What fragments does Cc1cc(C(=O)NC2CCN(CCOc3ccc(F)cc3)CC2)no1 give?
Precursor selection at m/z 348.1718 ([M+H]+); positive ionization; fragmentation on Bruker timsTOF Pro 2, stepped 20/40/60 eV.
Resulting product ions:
(348.173 : 100) (222.130 : 30) (96.081 : 18) (111.105 : 15) (83.073 : 9) (168.082 : 7) (82.065 : 7) (97.078 : 5) (110.097 : 5) (139.056 : 5) (109.044 : 4) (80.050 : 3) (110.024 : 3) (153.103 : 3) (111.061 : 2)
